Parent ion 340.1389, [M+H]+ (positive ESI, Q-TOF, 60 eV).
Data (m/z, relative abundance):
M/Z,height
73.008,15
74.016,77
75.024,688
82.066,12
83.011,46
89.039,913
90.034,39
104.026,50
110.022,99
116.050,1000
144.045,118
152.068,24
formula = C15H16F3N5O
smiles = O=C(NC1CCN(CC(F)(F)F)C1)c1cccc(-n2ccnn2)c1
